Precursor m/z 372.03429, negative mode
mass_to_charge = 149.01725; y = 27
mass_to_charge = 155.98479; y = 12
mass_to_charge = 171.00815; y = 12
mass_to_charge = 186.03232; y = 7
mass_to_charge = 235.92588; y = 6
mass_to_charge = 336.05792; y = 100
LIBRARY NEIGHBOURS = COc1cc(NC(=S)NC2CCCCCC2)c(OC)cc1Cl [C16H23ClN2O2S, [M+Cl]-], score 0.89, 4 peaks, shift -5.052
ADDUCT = [M+Cl]-
FORMULA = C15H16ClN3O2S
FRAGMENTS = 336.05792 C15H15ClN3O2S-, 186.03232 C8H9ClNO2-, 149.01725 C7H5N2S-
SMILES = COc1cc(NC(=S)NCc2cccnc2)c(OC)cc1Cl
NAME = 1-(4-chloro-2,5-dimethoxyphenyl)-3-(pyridin-3-ylmethyl)thiourea
INSTRUMENT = Orbitrap ID-X
COLLISION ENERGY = stepped or merged NCE 15/20/60
